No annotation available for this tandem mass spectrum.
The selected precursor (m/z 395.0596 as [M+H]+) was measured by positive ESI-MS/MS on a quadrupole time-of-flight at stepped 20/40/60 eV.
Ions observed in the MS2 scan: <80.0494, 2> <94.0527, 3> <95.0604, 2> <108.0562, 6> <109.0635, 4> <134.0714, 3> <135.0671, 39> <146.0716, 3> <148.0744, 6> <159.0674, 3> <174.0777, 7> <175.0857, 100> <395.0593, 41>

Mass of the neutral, [M+H]+ basis: 395.0596 - 1.0073 = 394.0523 Da
Accurate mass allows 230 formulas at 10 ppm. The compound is C14H14N6O4S2 (+1.3 ppm, 11 rings plus double bonds).
Diagnostic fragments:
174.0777 C8H8N5+, loss of C6H7NO4S2
159.0674 C8H7N4+, loss of C6H8N2O4S2
Each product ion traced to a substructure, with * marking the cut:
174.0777 *Nc1ccnn1-c1ccc(C)nn1
159.0674 *c1ccnn1-c1ccc(C)nn1
Record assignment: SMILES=Cc1ccc(-n2nccc2NS(=O)(=O)c2cccc(S(N)(=O)=O)c2)nn1; formula=C14H14N6O4S2
Be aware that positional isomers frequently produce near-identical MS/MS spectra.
